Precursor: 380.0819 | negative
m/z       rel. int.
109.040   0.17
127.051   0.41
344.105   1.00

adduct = [M+Cl]-
formula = C17H16FN3O4
neutral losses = ClH (hydrogen chloride) to 344.105
rdbe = 11
groups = amide, imide, benzene ring, aryl fluoride
smiles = O=C1CCC(NC(=O)CCc2ncc(-c3ccc(F)cc3)o2)C(=O)N1
instrument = Orbitrap ID-X
collision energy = merged NCE 15/20/60
